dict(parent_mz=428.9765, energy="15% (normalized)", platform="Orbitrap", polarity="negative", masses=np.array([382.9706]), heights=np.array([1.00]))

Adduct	[M+HCOO]-
Neutral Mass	383.9779
Formula	C14H13BrN2O4S
Fragments	382.9706 C14H12BrN2O4S-
Groups	amide; aniline nitrogen; sulfonamide; benzene ring; furan; aryl bromide
Smiles	c1cc(Br)oc1C(=O)Nc1cccc(N2CCCS2(=O)=O)c1
